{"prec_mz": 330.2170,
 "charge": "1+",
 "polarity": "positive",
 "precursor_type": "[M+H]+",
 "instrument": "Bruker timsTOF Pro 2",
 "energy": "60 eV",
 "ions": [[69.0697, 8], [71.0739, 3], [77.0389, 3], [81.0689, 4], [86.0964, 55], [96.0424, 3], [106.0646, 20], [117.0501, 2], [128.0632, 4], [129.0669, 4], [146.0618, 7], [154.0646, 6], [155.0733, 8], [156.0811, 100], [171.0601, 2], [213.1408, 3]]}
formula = C19H27N3O2
smiles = CCC(CO)NC(=O)Cc1ccc(NC2CCCC(C#N)C2)cc1
